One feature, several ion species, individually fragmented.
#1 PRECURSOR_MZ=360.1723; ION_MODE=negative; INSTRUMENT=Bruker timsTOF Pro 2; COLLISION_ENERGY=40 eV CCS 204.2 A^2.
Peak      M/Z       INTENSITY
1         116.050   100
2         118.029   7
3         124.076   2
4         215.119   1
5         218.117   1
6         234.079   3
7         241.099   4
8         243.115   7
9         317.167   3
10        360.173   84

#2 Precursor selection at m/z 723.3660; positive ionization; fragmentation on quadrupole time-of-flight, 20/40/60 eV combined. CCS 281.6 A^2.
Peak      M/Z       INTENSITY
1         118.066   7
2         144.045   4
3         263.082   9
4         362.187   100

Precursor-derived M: 361.1796 from 360.1723 as [M-H]-, 361.1794 from 723.3660 as [2M+H]+.
Question: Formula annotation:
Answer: C22H23N3O2
Question: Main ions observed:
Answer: from the [2M+H]+ precursor, 362.187 C22H24N3O2+, 263.082 C16H11N2O2+, 144.045 C9H6NO+, 118.066 C8H8N+
Question: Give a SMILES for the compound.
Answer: CC1CCN(C(=O)c2ccc(NC(=O)c3cc4ccccn4c3)cc2)CC1
Question: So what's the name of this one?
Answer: N-[4-(4-methylpiperidine-1-carbonyl)phenyl]indolizine-2-carboxamide
